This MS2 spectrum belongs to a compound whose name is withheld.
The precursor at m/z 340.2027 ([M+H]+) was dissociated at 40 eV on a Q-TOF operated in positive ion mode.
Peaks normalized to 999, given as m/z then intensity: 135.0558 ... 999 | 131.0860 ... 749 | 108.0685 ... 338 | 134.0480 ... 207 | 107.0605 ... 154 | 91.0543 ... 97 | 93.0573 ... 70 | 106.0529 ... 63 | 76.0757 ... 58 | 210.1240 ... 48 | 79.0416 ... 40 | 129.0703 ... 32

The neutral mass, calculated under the [M+H]+ assumption, is 340.2027 - 1.0073 = 339.1954 Da.
There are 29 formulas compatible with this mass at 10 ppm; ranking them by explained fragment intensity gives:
C17H26FN3O3 -1.2 ppm, 100%
C20H25N3O2 +2.2 ppm, 100%
C17H29N3O2S -7.7 ppm, 100%
Tied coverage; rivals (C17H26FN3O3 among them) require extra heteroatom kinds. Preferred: C20H25N3O2, +2.2 ppm, RDBE 10.
So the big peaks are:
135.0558 C7H7N2O+, loss of C13H19NO
134.0480 C7H6N2O+, loss of C13H20NO
131.0860 C10H11+, loss of C10H15N3O2
108.0685 C6H8N2+, loss of C14H18NO2
107.0605 C6H7N2+, loss of C14H19NO2
93.0573 C6H7N+, loss of C14H19N2O2
91.0543 C7H7+, loss of C13H19N3O2; benzyl/tropylium
Each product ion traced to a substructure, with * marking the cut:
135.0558 *C(=O)NCc1ccncc1
134.0480 *C(=O)NCc1ccncc1
131.0860 *C1CCCc2ccccc21
108.0685 *NCc1ccncc1
Structure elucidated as O=C(NCc1ccncc1)N(CCCO)C1CCCc2ccccc21; its formula is C20H25N3O2.
